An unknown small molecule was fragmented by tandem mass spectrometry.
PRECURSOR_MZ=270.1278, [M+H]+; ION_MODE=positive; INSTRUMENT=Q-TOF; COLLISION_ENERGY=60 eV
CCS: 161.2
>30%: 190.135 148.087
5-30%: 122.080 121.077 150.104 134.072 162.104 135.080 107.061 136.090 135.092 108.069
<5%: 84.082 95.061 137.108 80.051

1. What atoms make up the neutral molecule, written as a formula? C12H19N3O2S
2. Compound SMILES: CC(C)c1cc(N2CCCS(=O)(=O)CC2)ncn1
3. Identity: 4-[6-(propan-2-yl)pyrimidin-4-yl]-1lambda6,4-thiazepane-1,1-dione
